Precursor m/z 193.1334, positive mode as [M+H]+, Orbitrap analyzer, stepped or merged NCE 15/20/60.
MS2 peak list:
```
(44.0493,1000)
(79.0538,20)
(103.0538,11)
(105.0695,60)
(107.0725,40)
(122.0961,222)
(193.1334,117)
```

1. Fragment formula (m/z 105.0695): C8H9+
2. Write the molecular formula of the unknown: C11H16N2O
3. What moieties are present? amide; primary amine; benzene ring
4. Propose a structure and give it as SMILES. Cc1cccc(C)c1NC(=O)C(C)N
5. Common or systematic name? tocainide
